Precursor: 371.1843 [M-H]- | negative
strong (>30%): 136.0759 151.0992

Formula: C18H24N6O3
Fragments: 151.0992 C7H11N4-; 136.0759 C8H10NO-
Smiles: COc1ccc(C2OCCC2NC(=O)Nc2cc(C)nnc2N(C)C)cn1
Instrument: Bruker timsTOF Pro 2
Collision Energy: 40 eV
Ccs: 197.2
